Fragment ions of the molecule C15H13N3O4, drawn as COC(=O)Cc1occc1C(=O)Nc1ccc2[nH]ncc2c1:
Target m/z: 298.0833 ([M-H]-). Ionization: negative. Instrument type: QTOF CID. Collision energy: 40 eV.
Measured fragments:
79.019	498
95.014	153
105.023	996
107.014	724
124.016	375
133.040	121
142.040	492
150.019	102
156.056	78
158.036	999
167.057	158
182.067	213
192.056	88
194.068	123
195.051	99
210.062	274
222.067	79
237.046	150
238.053	493
266.057	521
